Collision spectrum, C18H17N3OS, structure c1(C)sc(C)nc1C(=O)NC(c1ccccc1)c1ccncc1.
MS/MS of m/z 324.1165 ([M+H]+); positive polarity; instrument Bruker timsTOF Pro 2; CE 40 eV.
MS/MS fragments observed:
STRONG [over 30%]: [184.1004]
MEDIUM [5 to 30%]: [140.0176, 167.0740, 168.0816, 183.0927]
WEAK [up to 5%]: [80.0501, 141.0711, 232.1006, 306.1071]
CCS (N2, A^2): 185.3
